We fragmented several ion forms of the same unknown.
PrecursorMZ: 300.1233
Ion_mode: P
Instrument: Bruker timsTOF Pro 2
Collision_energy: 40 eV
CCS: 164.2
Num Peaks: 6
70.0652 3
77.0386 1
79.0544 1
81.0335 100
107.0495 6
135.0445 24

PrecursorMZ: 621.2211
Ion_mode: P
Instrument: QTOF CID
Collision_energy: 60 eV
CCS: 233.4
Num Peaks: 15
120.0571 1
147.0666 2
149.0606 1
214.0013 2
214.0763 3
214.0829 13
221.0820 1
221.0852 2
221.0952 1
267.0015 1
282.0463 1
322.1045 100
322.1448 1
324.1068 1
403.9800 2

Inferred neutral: 299.1160 from 300.1233 as [M+H]+; 299.1159 from 621.2211 as [2M+Na]+
Formula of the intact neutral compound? C17H17NO4. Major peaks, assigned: from the [M+H]+ precursor, 135.0445 C8H7O2+; 107.0495 C7H7O+; 81.0335 C5H5O+; 70.0652 C4H8N+. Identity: N-cyclopropyl-N-[(furan-2-yl)methyl]-2,3-dihydro-1,4-benzodioxine-2-carboxamide. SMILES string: O=C(C1COc2ccccc2O1)N(Cc1ccco1)C1CC1.
